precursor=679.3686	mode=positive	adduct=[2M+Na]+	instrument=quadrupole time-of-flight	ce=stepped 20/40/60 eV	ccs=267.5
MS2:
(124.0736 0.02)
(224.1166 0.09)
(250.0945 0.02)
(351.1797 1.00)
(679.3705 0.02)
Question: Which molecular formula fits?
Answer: C18H24N4O2
Question: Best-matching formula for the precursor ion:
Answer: C36H48N8NaO4+
Question: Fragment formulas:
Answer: 351.1797 C18H24N4NaO2+, 224.1166 C12H15N3Na+
Question: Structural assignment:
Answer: Cc1cc(C)cc(-n2nc(NC(=O)NCC3CCCO3)cc2C)c1
